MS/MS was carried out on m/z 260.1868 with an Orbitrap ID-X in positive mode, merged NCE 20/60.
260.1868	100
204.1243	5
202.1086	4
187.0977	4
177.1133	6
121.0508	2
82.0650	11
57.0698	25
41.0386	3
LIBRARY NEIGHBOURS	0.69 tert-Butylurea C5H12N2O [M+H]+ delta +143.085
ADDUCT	[M+H]+
FORMULA	C14H21N5
GROUPS	secondary amine, piperidine
SMILES	CC(C)(C)c1ccc2nnc(C3CCNCC3)n2n1
